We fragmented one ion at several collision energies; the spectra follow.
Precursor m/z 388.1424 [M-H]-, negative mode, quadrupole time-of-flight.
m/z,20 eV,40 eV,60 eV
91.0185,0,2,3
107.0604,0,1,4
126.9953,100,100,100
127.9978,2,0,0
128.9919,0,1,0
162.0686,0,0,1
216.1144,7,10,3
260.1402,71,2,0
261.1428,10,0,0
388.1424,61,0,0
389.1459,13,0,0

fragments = 260.1402 C14H18N3O2-, 216.1144 C12H14N3O-, 126.9953 C6H4ClO-
formula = C20H24ClN3O3
smiles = CC1Cc2c(C(=O)N3CCC(Oc4ccccc4Cl)CC3)n[nH]c2C(C)O1
